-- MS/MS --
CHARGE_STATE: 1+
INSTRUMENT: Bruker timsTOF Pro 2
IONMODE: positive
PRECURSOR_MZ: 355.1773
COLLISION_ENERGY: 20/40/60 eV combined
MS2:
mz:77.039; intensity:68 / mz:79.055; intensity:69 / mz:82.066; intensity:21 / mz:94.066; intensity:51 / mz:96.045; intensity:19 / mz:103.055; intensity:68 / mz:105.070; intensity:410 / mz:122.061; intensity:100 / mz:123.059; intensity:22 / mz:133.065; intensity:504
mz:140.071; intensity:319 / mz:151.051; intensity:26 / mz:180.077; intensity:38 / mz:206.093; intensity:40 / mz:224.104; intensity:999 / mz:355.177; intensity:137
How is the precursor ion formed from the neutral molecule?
[M+H]+
Determine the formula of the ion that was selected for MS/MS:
C19H23N4O3+
Interpret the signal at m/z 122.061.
C7H8NO+
Write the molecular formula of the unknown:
C19H22N4O3
What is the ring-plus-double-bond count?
11
Please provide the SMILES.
Cc1ccc(C)c(C(=O)N2CC(N3CC(c4nc(C)no4)CC3=O)C2)c1
